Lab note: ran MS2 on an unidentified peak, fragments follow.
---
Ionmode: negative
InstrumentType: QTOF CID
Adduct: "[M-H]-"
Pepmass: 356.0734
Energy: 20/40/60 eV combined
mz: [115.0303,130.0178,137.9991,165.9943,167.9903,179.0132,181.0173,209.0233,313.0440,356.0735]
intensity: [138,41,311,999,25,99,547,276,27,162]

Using [M-H]-, the arithmetic 356.0734 + 1.0073 gives 357.0807 Da for M.
10 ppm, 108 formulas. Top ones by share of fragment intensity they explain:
C9H11F4N7O4 -0.5 ppm, 100%
C14H14ClF2N5O2 +0.7 ppm, 100%
C12H10F3N7O3 +2.7 ppm, 100%
C10H12F5N7S +3.3 ppm, 100%
Tied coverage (C14H14ClF2N5O2 / C9H11F4N7O4). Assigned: C14H14ClF2N5O2 | +0.7 ppm | RDBE 9
The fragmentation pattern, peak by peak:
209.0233 C8H6ClN4O-, loss of C6H7F2NO
179.0132 C7H4ClN4-, loss of C7H9F2NO2
Portions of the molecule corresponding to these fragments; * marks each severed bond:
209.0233 *c1cc(Cl)c(-n2cnnn2)cc1OC
179.0132 *c1cc(Cl)c(-n2cnnn2)cc1*
Result: 5-chloro-N-(2,2-difluorocyclopentyl)-2-methoxy-4-(1H-1,2,3,4-tetrazol-1-yl)benzamide | C14H14ClF2N5O2 | O=C(NC1CCCC1(F)F)c1cc(Cl)c(-n2cnnn2)cc1OC
A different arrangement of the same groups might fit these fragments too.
